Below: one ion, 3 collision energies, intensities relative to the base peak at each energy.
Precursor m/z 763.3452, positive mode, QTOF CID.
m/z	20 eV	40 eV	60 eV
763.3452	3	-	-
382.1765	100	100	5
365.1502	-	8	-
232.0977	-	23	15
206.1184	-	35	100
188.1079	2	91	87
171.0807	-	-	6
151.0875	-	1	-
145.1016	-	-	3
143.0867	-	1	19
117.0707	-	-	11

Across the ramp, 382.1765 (C21H24N3O4+) is the base peak at the low end and 206.1184 (C12H16NO2+) at the high end.
Question: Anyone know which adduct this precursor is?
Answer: [2M+H]+
Question: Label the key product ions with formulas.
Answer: 382.1765 C21H24N3O4+; 232.0977 C13H14NO3+; 206.1184 C12H16NO2+; 188.1079 C12H14NO+; 143.0867 C11H11+; 117.0707 C9H9+
Question: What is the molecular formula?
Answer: C21H23N3O4
Question: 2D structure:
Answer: NC(=O)c1ccc(CNC(=O)N2CCC(c3ccccc3C(=O)O)CC2)cc1
